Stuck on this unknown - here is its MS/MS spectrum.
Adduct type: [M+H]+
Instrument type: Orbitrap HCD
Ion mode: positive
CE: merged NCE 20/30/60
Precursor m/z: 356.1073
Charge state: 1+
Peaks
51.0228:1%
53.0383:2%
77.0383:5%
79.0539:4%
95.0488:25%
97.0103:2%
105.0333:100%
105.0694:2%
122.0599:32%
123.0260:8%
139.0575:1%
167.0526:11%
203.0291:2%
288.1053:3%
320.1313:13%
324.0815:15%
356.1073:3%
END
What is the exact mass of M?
355.1009
Ion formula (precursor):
C17H23ClNO3S+
Assign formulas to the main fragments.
324.0815 C16H19ClNO2S+; 320.1313 C17H22NO3S+; 167.0526 C9H11OS+; 123.0260 C7H7S+; 122.0599 C7H8NO+; 105.0333 C7H5O+; 95.0488 C6H7O+; 77.0383 C6H5+
What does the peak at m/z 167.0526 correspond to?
C9H11OS+
NEUTRAL_LOSSES:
CH4O (methanol) to 324.0815, ClH (hydrogen chloride) to 320.1313
Motif-indicating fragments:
105.0333 = benzoyl; 77.0383 = phenyl
Which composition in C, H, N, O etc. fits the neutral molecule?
C17H22ClNO3S
Index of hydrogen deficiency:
7
Is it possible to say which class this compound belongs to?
Benzene and substituted derivatives / Benzoic acids and derivatives
Substructure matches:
ester; amide; methoxy; thioether; benzene ring
What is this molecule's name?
methyl 5-(4-benzamido-3-chlorothiolan-2-yl)pentanoate
SMILES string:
C(CCC(=O)OC)CC1SCC(NC(=O)c2ccccc2)C1Cl
